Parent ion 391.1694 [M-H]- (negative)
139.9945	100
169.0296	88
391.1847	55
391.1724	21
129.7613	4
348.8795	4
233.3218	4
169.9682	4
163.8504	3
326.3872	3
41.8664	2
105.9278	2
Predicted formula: C20H28N2O4S. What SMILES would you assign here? CCS(=O)(=O)c1ccc(C(=O)NC2CCN(C(=O)C3CCCCC3)C2)cc1. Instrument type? Bruker timsTOF Pro 2. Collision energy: 40 eV. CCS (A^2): 214.5.
